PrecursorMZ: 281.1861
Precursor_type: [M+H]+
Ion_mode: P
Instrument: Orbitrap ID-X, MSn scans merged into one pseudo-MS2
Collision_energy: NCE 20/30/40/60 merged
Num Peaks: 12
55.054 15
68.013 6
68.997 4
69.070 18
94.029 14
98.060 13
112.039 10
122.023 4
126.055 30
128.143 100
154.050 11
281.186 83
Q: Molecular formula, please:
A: C15H24N2O3
Q: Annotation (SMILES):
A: CCC1CCCN(C(=O)CCc2cc(OC)no2)CC1
